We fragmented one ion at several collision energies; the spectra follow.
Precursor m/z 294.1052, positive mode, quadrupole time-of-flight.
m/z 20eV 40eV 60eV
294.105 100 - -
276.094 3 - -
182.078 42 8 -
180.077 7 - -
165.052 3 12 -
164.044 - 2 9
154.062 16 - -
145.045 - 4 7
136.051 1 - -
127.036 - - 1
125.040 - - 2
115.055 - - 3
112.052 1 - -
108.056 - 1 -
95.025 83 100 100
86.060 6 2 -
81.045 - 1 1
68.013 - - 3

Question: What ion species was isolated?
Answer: [M+H]+
Question: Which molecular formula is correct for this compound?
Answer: C14H13F2N3O2
Question: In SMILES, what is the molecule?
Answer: O=C(c1cn[nH]c1)N1CC(O)CC1c1ccc(F)c(F)c1
